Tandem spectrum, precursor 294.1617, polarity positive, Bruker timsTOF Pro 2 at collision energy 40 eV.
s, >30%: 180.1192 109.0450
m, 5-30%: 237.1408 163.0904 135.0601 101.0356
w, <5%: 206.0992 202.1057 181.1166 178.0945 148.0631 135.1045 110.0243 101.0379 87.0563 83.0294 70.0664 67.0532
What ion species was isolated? [M+H]+. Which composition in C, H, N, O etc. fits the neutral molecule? C15H20FN3O2. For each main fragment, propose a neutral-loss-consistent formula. 180.1192 C11H15FN+; 135.0601 C9H8F+; 109.0450 C7H6F+. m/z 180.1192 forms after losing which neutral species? C4H6N2O2. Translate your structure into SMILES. CNC(=O)NCC(=O)N1CCCC1Cc1cccc(F)c1.
